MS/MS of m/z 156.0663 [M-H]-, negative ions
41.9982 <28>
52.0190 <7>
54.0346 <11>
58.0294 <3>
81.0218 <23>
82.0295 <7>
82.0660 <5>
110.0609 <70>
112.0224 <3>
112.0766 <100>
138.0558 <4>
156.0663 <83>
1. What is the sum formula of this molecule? C7H11NO3
2. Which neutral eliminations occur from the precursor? CO2 (carbon dioxide) to 112.0766, CH2O2 (formic acid (or H2O + CO)) to 110.0609
3. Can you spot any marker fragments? 41.9982 = cyanate
4. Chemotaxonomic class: Organoheterocyclic compounds / Pyrrolidines
5. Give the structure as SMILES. N1C(=O)CCC1CCC(=O)O
6. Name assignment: 3-(5-oxopyrrolidin-2-yl)propanoic acid
7. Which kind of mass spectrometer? Orbitrap ID-X, MSn scans merged into one pseudo-MS2
8. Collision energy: NCE 20/30/40/60 merged
